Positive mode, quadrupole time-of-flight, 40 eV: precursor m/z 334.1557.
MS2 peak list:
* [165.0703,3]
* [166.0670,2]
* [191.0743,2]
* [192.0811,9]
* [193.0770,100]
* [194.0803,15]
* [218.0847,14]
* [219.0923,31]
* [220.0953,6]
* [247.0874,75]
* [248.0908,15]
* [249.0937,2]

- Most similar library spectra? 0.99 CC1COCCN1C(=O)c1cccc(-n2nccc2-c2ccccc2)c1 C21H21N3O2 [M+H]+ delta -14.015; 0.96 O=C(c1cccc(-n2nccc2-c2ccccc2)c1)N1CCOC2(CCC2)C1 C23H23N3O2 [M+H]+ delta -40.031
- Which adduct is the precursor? [M+H]+
- If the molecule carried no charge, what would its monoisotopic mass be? 333.1477
- Based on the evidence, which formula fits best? C20H19N3O2
- Fragment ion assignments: 247.0874 C16H11N2O+, 219.0923 C15H11N2+, 218.0847 C15H10N2+
- What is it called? 4-[3-(5-phenyl-1H-pyrazol-1-yl)benzoyl]morpholine
- Identify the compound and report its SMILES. C1COCCN1C(=O)c1cccc(-n2nccc2-c2ccccc2)c1
